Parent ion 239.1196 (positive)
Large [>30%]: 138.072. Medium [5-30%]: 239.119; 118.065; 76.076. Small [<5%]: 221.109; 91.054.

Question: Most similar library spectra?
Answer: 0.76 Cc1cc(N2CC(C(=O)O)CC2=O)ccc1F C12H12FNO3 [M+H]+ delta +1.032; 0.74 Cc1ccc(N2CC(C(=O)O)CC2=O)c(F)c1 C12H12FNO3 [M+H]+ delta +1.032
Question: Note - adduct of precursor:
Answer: [M+H-CH3OH]+
Question: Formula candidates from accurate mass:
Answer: C13H19FN2O3 (+2.1 ppm), C10H24Cl2N4 (+2.7 ppm), C21H18 (-8.6 ppm); 20 CHNOPSFCl formulas within 10 ppm
Question: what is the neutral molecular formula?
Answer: C13H19FN2O3
Question: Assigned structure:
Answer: COC(CNC(=O)NC(C)CO)c1ccc(F)cc1
Question: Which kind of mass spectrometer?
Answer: Bruker timsTOF Pro 2
Question: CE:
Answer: 20 eV
Question: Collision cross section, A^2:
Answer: 153.5
